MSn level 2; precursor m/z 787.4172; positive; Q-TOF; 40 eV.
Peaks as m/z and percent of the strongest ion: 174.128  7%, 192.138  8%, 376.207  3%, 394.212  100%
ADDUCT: [2M+H]+
FORMULA: C23H27N3O3
FRAGMENTS: 394.212 C23H28N3O3+, 192.138 C12H18NO+, 174.128 C12H16N+
SMILES: c12cc(CCCC(=O)N3CCCC(CO)(c4ccccc4)C3)ccc1[nH]c(=O)[nH]2
